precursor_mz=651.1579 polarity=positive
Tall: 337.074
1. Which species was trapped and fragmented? [2M+Na]+
2. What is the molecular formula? C15H14N4O2S
3. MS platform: Bruker timsTOF Pro 2
4. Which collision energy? 20 eV
5. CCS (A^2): 245.1
